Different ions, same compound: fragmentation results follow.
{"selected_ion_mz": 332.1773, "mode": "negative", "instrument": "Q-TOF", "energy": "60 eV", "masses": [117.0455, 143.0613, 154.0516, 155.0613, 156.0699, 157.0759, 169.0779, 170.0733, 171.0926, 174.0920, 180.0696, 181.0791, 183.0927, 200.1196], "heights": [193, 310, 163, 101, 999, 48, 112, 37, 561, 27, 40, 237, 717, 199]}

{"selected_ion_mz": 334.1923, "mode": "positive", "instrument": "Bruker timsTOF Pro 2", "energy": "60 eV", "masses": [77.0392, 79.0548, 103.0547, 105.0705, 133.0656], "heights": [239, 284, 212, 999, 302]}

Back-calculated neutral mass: 333.1846 from 332.1773 as [M-H]-; 333.1850 from 334.1923 as [M+H]+.
FORMULA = C21H23N3O
FRAGMENTS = from the [M+H]+ precursor, 133.0656 C9H9O+; 105.0705 C8H9+; 103.0547 C8H7+; 77.0392 C6H5+
SMILES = Cc1ccc(C(=O)N2CCC(c3nc4ccccc4[nH]3)CC2)c(C)c1
